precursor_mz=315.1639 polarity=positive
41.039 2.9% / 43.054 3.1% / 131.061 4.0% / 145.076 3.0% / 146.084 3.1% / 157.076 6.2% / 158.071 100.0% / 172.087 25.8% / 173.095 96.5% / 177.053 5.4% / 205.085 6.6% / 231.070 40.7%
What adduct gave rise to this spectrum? [M+H]+. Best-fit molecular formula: C17H22N4S. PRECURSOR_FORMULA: C17H23N4S+. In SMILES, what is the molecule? CCCCCCSc1nnc2c(n1)[nH]c1ccc(CC)cc12. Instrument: Orbitrap ID-X. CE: NCE 60.
